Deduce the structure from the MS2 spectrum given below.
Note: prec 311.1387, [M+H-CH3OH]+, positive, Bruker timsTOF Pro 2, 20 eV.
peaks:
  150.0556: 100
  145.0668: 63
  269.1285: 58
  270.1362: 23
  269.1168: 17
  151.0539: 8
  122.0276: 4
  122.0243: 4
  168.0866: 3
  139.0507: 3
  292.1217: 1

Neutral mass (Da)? 342.1580
Determine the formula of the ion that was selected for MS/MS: C18H19N2O3+
Determine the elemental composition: C19H22N2O4
What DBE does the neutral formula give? 10
What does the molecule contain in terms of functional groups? ester; amide; methoxy; benzene ring; pyridine
Inferred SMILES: CCOc1ncccc1C(=O)NC(CC(=O)OC)c1ccc(C)cc1
